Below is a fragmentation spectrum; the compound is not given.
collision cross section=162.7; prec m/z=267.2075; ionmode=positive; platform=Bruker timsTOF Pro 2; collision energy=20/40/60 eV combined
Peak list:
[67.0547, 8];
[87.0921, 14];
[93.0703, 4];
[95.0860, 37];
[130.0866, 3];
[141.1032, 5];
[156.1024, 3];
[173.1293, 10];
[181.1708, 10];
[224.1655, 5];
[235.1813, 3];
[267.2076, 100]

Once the [M+H]+ adduct is accounted for, M = 267.2075 - 1.0073 = 266.2002 Da.
Of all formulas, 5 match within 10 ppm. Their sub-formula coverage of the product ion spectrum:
C8H26N8S +0.4 ppm, 18%
C12H27FN2O3 -1.3 ppm, 13%
C15H26N2O2 +3.0 ppm, 95%
C10H27ClN6 +6.2 ppm, 13%
Peak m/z 173.1293 is consistent with C8H17N2O2+, a subformula of C15H26N2O2 but not of C8H26N8S.
The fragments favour C15H26N2O2 (+3.0 ppm; RDBE 4).
How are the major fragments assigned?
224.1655 C13H22NO2+, loss of C2H5N
181.1708 C11H21N2+, loss of C4H6O2
173.1293 C8H17N2O2+, loss of C7H10
141.1032 C7H13N2O+, loss of C8H14O
130.0866 C6H12NO2+, loss of C9H15N
95.0860 C7H11+, loss of C8H16N2O2
93.0703 C7H9+, loss of C8H18N2O2
87.0921 C4H11N2+, loss of C11H16O2
67.0547 C5H7+, loss of C10H20N2O2
It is 1-(4-{bicyclo[2.2.1]heptan-2-yl}piperazin-1-yl)-3-methoxypropan-1-one, C15H26N2O2; SMILES string COCCC(=O)N1CCN(C2CC3CCC2C3)CC1.
